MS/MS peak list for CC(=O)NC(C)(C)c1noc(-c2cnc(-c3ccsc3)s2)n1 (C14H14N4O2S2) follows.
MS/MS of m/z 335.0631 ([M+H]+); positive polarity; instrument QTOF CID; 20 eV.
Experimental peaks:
(100.076, 10%) = C5H10NO+, (193.973, 30%), (235.995, 33%) = C9H6N3OS2+, (237.991, 4%), (276.026, 100%) = C12H10N3OS2+, (278.023, 11%), (293.053, 33%) = C12H13N4OS2+, (295.050, 4%), (335.064, 22%) = C14H15N4O2S2+
